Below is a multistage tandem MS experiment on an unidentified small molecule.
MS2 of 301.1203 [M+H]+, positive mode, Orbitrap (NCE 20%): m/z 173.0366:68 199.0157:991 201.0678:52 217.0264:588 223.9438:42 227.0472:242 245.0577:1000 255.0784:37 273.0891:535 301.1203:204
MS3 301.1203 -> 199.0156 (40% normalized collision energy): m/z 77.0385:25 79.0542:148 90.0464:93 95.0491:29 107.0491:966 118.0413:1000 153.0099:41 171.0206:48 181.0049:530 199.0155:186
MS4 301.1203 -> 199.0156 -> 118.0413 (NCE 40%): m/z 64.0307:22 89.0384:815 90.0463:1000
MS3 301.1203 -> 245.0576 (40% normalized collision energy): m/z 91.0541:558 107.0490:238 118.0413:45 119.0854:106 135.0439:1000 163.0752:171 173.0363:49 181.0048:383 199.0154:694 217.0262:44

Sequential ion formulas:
C14H22O5P+ -(C4H8)-> C10H14O5P+
1. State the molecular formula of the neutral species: C14H21O5P
2. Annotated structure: CCOC(=O)c1ccc(CP(=O)(OCC)OCC)cc1
